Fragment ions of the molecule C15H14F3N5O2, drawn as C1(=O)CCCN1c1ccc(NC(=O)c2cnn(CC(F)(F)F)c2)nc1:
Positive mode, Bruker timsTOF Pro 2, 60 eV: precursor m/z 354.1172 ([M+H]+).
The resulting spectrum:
S >30% at m/z 177.024,177.028.
M 5-30% at m/z 78.033,105.045,118.053,132.068,157.020,157.025,158.019,161.068,161.072,177.037.
Ion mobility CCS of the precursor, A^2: 183.1
